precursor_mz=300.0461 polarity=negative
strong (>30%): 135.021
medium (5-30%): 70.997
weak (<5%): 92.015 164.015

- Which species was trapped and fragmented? [M-H]-
- Enter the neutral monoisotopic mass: 301.0521
- Formula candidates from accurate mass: C22H7NO (+2.0 ppm), C10H11N3O8 (-4.1 ppm), C14H11N3O3S (+4.2 ppm), C9H9F2N7OS (-7.8 ppm); 55 CHNOPSFCl formulas within 10 ppm
- Deduce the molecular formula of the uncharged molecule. C14H11N3O3S
- Fragment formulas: 135.021 C6H3N2O2-
- Canonical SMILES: Cc1sc(-c2ccco2)nc1C(=O)Nc1ncccc1O
- Which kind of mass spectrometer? Bruker timsTOF Pro 2
- CE: 40 eV
- CCS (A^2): 169.0
